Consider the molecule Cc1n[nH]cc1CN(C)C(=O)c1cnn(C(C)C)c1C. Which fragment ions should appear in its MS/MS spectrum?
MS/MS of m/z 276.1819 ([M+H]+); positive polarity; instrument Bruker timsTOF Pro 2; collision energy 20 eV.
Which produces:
151.0874 999 = C8H11N2O+ / 276.1824 762 = C14H22N5O+ / 95.0608 549 = C5H7N2+ / 234.1354 372 = C11H16N5O+ / 182.1294 334 = C9H16N3O+ / 109.0401 239 = C5H5N2O+ / 140.0820 109 = C6H10N3O+.
